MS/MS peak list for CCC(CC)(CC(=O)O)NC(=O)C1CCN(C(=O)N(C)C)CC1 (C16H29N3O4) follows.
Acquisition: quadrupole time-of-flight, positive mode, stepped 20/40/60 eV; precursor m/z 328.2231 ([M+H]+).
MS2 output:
| m/z | rel. int. |
|---|---|
| 67.055 | 4 |
| 68.050 | 4 |
| 72.045 | 19 |
| 83.086 | 7 |
| 84.082 | 7 |
| 86.097 | 9 |
| 94.065 | 24 |
| 110.060 | 4 |
| 111.081 | 36 |
| 111.092 | 100 |
| 129.091 | 9 |
| 137.071 | 40 |
| 155.082 | 67 |
| 182.129 | 16 |
| 183.113 | 8 |
| 328.224 | 47 |
CCS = 174.7
